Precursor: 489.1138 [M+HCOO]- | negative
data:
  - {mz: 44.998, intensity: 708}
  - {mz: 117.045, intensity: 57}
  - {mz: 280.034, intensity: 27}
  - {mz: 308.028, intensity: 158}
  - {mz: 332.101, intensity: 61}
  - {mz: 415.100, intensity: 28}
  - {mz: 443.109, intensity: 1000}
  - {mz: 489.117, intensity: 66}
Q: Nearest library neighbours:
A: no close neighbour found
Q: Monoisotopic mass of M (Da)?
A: 444.1158
Q: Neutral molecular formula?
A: C20H15F3N6O3
Q: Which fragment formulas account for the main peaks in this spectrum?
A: 443.109 C20H14F3N6O3-
Q: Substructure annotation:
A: amide, benzene ring, pyrimidine, trifluoromethyl
Q: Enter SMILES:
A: n1(-c2ccc(OC(F)(F)F)cc2)nnc2c(=O)n(CC(=O)N(C)c3ccccc3)cnc21
Q: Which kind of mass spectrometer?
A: Orbitrap ID-X
Q: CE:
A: NCE 15
